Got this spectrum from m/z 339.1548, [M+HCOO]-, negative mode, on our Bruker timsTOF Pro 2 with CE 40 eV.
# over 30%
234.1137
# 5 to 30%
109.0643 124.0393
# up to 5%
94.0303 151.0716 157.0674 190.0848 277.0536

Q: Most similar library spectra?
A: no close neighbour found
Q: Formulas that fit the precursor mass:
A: C15H22N2O4 (-4.6 ppm), C18H24ClF (+5.2 ppm), C15H28ClFS (-6.2 ppm), C18H21F3 (-10.0 ppm); 21 CHNOPSFCl formulas within 10 ppm
Q: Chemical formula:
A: C15H22N2O4
Q: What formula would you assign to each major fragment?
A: 234.1137 C13H16NO3-, 124.0393 C6H6NO2-, 109.0643 C7H9O-
Q: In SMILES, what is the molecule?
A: CC(C)c1ccoc1C(=O)N1CCCC(O)(CC(N)=O)C1
